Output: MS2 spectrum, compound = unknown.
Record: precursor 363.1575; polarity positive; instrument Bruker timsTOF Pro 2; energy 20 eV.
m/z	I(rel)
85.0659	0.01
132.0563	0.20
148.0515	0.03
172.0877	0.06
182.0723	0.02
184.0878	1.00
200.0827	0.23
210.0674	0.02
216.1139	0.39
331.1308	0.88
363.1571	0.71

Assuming [M+H]+, subtracting the adduct gives 363.1575 - 1.0073 = 362.1502 Da for the neutral.
Mass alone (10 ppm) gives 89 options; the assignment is C19H18N6O2, error +3.0 ppm, RDBE 14.
Fragments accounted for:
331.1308 C18H15N6O+, loss of methanol (CH4O)
216.1139 C12H14N3O+, loss of C7H5N3O
200.0827 C11H10N3O+, loss of C8H9N3O
184.0878 C11H10N3+, loss of C8H9N3O2
172.0877 C10H10N3+, loss of C9H9N3O2
148.0515 C7H6N3O+, loss of C12H13N3O
132.0563 C7H6N3+, loss of C12H13N3O2
The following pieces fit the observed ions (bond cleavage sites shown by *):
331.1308 *C1(c2nc(-c3ccccn3)no2)CCN(c2ncccc2C#N)CC1
216.1139 *C1(OC)CCN(c2ncccc2C#N)CC1
200.0827 *OC1(*)CCN(c2ncccc2C#N)CC1
184.0878 *C1(*)CCN(c2ncccc2C#N)CC1
Pretty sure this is COC1(c2nc(-c3ccccn3)no2)CCN(c2ncccc2C#N)CC1 - formula checks out as C19H18N6O2.
